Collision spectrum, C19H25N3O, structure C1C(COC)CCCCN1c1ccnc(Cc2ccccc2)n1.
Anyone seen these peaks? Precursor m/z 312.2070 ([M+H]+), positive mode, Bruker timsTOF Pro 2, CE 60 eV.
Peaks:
(198.1036) 100
(169.0770) 93
(184.0883) 79
(91.0555) 78
(212.1194) 56
(186.1038) 24
(224.1193) 24
(210.1041) 23
(226.1352) 17
(238.1346) 14
(266.1666) 13
(197.1058) 12
